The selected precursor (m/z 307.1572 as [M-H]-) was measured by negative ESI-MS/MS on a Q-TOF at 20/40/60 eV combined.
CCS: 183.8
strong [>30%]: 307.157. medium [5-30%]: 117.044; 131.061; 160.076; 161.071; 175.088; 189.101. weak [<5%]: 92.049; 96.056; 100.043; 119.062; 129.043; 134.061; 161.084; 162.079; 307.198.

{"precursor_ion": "C18H19N4O-", "fragments": "175.088 C10H11N2O-; 131.061 C8H7N2-; 117.044 C7H5N2-", "formula": "C18H20N4O", "rdbe": "11", "smiles": "CC(=O)Nc1cccc(C(C)NCc2cnc3ccccn23)c1"}
